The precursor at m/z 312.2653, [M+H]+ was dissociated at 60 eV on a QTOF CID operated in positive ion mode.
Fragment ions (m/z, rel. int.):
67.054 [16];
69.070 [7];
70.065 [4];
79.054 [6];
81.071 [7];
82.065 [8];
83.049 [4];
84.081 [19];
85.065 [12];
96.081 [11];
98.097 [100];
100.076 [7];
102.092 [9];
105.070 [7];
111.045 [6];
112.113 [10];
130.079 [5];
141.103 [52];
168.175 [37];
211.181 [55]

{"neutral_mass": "311.2573", "precursor_ion": "C17H34N3O2+", "fragments": "211.181 C12H23N2O+; 168.175 C11H22N+; 141.103 C7H13N2O+; 98.097 C6H12N+; 96.081 C6H10N+; 85.065 C5H9O+; 84.081 C5H10N+; 67.054 C5H7+", "formula": "C17H33N3O2", "groups": "alcohol; tertiary amine; urea; piperidine; pyrrolidine", "smiles": "CC(C)CCN1CCC(CNC(=O)N2CCCC2CO)CC1"}
